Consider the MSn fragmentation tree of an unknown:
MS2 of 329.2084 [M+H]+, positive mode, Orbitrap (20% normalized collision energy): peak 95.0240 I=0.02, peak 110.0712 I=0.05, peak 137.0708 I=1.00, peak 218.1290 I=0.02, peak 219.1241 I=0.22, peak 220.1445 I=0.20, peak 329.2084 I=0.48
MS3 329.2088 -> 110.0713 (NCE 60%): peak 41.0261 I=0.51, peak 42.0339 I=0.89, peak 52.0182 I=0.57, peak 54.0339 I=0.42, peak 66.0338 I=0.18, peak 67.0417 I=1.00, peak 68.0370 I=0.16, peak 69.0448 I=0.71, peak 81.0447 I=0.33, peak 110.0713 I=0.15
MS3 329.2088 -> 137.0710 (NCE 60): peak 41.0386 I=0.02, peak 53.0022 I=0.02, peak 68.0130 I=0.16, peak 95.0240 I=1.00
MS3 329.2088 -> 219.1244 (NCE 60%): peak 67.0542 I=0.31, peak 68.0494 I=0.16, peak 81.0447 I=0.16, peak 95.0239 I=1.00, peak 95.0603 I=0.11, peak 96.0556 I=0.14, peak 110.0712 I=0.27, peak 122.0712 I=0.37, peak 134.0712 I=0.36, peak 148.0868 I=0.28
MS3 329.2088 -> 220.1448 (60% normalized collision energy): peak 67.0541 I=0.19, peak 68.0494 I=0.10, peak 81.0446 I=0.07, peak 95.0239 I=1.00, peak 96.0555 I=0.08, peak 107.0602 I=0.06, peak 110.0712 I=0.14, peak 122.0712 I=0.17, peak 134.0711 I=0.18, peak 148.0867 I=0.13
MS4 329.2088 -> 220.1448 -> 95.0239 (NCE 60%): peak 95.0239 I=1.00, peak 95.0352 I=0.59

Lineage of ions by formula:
C17H25N6O+ -(C12H17N3O)-> C5H8N3+
C17H25N6O+ -(C10H16N4)-> C7H9N2O+
C17H25N6O+ -(C6H10N2)-> C11H15N4O+
C17H25N6O+ -(C5H7N3)-> C12H18N3O+ -(C8H15N)-> C4H3N2O+
Q: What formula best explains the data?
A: C17H24N6O
Q: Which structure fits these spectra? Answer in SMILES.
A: CC(C)n1cc(C(=O)N2CCC(N(C)c3cccnn3)CC2)cn1
